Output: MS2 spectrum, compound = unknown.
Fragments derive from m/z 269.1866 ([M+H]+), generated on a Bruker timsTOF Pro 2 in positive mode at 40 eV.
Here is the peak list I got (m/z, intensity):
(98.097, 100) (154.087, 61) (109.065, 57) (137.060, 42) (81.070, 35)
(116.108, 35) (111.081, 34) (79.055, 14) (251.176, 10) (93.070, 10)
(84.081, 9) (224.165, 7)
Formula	C14H24N2O3
Name	5-[3-(3-hydroxy-4-methylpiperidin-1-yl)-3-oxopropyl]-5-methylpyrrolidin-2-one
Smiles	CC1CCN(C(=O)CCC2(C)CCC(=O)N2)CC1O
